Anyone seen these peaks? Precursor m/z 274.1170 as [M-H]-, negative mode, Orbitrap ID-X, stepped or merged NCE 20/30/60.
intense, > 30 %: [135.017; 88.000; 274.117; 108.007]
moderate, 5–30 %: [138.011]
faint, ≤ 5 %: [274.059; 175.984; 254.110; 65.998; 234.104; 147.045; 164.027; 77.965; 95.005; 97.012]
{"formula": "C12H16F3N3O", "smiles": "FC(F)(F)c1cn[nH]c1C(=O)NC1CC(C(C)C)C1"}
